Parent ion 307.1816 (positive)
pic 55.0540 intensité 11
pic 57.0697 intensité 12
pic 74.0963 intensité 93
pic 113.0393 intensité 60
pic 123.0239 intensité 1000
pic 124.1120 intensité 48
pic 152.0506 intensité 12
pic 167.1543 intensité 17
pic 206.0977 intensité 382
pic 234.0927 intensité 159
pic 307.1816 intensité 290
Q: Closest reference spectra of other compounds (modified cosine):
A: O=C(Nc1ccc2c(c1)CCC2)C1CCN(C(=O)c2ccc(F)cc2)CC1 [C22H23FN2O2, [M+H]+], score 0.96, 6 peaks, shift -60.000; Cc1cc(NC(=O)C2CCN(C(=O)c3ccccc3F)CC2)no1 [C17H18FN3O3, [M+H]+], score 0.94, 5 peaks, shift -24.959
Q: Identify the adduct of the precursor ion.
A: [M+H]+
Q: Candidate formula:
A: C17H23FN2O2
Q: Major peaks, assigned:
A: 234.0927 C13H13FNO2+, 206.0977 C12H13FNO+, 123.0239 C7H4FO+
Q: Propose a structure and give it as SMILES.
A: CCCCNC(=O)C1CCN(C(=O)c2ccccc2F)CC1
Q: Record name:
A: N-butyl-1-(2-fluorobenzoyl)piperidine-4-carboxamide
Q: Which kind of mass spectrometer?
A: Orbitrap ID-X
Q: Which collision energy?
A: stepped or merged NCE 20/30/60
